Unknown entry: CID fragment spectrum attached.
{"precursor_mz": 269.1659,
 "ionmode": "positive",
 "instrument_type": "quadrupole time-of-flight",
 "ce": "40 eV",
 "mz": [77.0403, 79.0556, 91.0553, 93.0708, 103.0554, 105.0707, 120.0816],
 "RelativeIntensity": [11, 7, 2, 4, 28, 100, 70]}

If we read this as [M+H]+, the neutral should be 269.1659 - 1.0073 = 268.1586 Da.
14 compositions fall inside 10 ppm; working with C17H20N2O (+4.0 ppm; RDBE 9).
Explaining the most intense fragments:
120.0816 C8H10N+, loss of C9H11NO; phenylalanine immonium
105.0707 C8H9+, loss of C9H12N2O
103.0554 C8H7+, loss of C9H14N2O
79.0556 C6H7+, loss of C11H14N2O
77.0403 C6H5+, loss of C11H16N2O; phenyl
Parts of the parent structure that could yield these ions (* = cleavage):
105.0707 *Cc1ccc(C)cc1
103.0554 *Cc1ccc(C)cc1
79.0556 *c1ccccc1
77.0403 *c1ccccc1
These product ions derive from Cc1ccc(CNC(=O)C(N)Cc2ccccc2)cc1, molecular formula C17H20N2O.
